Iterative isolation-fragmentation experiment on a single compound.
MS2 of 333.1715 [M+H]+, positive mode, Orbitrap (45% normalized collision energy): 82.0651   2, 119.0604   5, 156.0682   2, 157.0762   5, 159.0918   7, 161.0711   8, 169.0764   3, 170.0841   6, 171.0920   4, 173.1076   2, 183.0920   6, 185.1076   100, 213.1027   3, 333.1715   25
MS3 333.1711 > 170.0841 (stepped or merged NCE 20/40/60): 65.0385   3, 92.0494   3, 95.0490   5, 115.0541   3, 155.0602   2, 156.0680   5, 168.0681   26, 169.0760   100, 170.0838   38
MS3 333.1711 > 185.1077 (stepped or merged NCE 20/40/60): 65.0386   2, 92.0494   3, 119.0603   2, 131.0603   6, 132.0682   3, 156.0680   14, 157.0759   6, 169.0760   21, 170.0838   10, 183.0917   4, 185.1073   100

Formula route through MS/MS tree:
C20H21N4O+ -(C9H11N2O)-> C11H10N2+
C20H21N4O+ -(C8H8N2O)-> C12H13N2+
Which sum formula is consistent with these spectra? C20H20N4O
Structure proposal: Cc1ccc2oc(N3CCC(c4nc5ccccc5[nH]4)CC3)nc2c1
